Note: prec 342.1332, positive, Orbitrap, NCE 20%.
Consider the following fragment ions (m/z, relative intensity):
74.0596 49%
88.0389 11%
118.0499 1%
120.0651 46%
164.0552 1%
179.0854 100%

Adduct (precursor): [M+H]+. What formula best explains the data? C19H19NO5. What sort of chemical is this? Benzenoids / Fluorenes. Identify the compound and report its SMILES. c1cccc2c1-c1ccccc1C2COC(=O)NC(COC)C(=O)O. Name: Fmoc-O-methyl-D-Ser.
